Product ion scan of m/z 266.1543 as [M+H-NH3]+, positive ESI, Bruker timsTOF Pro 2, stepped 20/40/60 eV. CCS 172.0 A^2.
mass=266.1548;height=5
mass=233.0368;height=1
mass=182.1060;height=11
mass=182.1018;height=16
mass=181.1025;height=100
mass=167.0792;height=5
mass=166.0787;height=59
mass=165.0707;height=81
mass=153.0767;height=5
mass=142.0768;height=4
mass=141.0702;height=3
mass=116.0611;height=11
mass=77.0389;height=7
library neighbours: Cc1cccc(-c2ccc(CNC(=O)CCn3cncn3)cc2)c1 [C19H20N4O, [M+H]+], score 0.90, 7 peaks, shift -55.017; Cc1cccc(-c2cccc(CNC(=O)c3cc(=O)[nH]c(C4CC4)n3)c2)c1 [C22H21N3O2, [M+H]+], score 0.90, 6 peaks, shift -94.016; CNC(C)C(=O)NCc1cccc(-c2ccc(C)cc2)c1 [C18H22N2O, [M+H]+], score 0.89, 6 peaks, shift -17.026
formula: C18H22N2O
rdbe: 9
name: 2-amino-2-methyl-N-({3'-methyl-[1,1'-biphenyl]-3-yl}methyl)propanamide
smiles: C(NC(=O)C(C)(C)N)c1cccc(-c2cccc(C)c2)c1
